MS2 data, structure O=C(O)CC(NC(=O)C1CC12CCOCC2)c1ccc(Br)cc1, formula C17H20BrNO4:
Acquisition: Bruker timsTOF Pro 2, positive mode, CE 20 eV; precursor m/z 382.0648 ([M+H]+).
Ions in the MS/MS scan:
strong (>30%): 93.0702 [C7H9+] 139.0760 [C8H11O2+] 156.1027 [C8H14NO2+] 382.0650 [C17H21BrNO4+]
medium (5-30%): 77.0389 [C6H5+] 91.0555 [C7H7+] 183.9769 [C7H7BrN+] 184.9608 225.9869 [C9H9BrNO+] 226.9697 [C9H8BrO2+] 243.9974 [C9H11BrNO2+] 322.0438 [C15H17BrNO2+] 364.0540 [C17H19BrNO3+]
weak (<5%): 121.0654 [C8H9O+] 208.9609 [C9H6BrO+]
